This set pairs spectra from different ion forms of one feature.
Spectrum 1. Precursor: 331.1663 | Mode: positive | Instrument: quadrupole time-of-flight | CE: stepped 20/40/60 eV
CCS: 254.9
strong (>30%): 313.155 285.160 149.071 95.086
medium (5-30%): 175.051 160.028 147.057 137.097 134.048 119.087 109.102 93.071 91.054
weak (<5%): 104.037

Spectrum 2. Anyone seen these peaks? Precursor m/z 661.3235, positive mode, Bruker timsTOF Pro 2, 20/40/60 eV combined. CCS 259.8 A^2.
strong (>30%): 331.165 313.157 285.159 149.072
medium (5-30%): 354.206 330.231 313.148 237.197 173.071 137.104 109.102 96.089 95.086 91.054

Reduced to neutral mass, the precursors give 330.1590 from 331.1663 as [M+H]+; 330.1581 from 661.3235 as [2M+H]+.
Give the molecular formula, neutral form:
C18H22N2O4
What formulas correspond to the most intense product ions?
from the [M+H]+ precursor, 313.155 C18H21N2O3+, 285.160 C17H21N2O2+, 160.028 C8H4N2O2+, 149.071 C8H9N2O+, 95.086 C7H11+
Suggested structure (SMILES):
O=C(CC1(C(=O)O)CCCCCC1)Nc1cc(C#N)ccc1OC
